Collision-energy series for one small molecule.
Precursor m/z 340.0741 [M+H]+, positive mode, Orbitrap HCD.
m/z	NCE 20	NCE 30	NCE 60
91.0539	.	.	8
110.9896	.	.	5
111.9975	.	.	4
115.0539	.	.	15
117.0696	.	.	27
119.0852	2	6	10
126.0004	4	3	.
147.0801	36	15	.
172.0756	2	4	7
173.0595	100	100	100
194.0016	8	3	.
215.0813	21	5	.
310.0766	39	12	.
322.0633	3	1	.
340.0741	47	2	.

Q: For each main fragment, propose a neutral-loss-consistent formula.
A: 173.0595 C11H9O2+; 147.0801 C10H11O+; 119.0852 C9H11+; 117.0696 C9H9+; 115.0539 C9H7+
Q: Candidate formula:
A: C17H13N3O3S
Q: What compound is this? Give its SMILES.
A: c1ccc(-c2nonc2NC(=O)c2oc3cc(C)ccc3c2C)s1
